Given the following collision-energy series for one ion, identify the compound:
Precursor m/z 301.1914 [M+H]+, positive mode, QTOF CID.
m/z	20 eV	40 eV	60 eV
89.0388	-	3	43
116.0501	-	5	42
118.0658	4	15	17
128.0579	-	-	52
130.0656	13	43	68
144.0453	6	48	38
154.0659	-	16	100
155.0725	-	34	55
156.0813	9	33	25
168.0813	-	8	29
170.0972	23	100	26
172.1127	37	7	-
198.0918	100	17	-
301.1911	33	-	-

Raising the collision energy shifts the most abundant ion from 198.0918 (C13H12NO+) to 154.0659 (C11H8N+).
What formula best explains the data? C18H24N2O2
Report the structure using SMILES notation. CCC(O)CCNC(=O)c1cc2ccccc2n1CC1CC1
Q: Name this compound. 1-(cyclopropylmethyl)-N-(3-hydroxypentyl)-1H-indole-2-carboxamide
